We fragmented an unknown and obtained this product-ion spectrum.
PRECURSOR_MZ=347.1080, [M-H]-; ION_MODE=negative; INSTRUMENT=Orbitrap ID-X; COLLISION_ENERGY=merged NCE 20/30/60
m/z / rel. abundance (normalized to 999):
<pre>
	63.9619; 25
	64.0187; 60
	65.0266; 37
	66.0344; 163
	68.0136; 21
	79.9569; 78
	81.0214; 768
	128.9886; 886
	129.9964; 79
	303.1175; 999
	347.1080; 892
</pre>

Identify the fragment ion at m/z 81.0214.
C4H3NO-
Which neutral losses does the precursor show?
CO2 (carbon dioxide) to 303.1175
Which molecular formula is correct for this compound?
C17H20N2O4S
Functional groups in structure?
carboxylic acid, sulfonamide, benzene ring
Name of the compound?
4-[benzyl(1-cyclopropylethyl)sulfamoyl]-1H-pyrrole-2-carboxylic acid
Structure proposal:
CC(C1CC1)N(Cc1ccccc1)S(=O)(=O)c1c[nH]c(C(=O)O)c1
